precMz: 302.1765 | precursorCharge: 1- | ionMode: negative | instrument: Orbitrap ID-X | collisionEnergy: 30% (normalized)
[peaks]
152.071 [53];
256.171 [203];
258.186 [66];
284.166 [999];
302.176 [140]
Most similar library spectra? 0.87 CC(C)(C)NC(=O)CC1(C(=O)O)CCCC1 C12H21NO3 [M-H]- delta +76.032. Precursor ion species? [M-H]-. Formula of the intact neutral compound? C18H25NO3. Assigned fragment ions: 284.166 C18H22NO2-; 258.186 C17H24NO-; 256.171 C17H22NO-; 152.071 C8H10NO2-. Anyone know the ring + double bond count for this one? 7. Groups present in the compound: carboxylic acid, amide, benzene ring. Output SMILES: CC(CCc1ccccc1)NC(=O)C1CCCCC1C(=O)O.
